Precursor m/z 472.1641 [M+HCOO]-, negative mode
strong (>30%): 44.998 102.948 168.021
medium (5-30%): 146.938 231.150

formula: C23H26ClN3O3
class: Benzoxazines
name: 1-(6-CHLORO-3,4-DIHYDRO-2H-1,4-BENZOXAZINE-4-CARBONYL)-N-(1-PHENYLETHYL)PIPERIDINE-4-CARBOXAMIDE
smiles: CC(NC(=O)C1CCN(C(=O)N2CCOc3ccc(Cl)cc32)CC1)c1ccccc1
instrument: Orbitrap ID-X
collision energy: 60% (normalized)
